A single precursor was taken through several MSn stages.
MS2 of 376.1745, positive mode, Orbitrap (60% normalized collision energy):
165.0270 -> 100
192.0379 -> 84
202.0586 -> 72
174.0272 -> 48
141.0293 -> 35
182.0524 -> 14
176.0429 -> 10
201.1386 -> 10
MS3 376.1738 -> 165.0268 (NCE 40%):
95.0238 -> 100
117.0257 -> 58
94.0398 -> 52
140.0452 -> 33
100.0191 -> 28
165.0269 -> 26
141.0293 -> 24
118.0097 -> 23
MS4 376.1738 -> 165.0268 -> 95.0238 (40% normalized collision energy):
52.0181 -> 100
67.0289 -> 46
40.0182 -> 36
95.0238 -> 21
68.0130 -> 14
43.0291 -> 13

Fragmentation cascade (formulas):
C19H21F3N5+ -(C11H18FN3)-> C8H3F2N2+
ADDUCT: [M+H]+
FORMULA: C19H20F3N5
SMILES: CC(C)(C)c1nc2ccccc2n1C1CN(c2nccc(C(F)(F)F)n2)C1
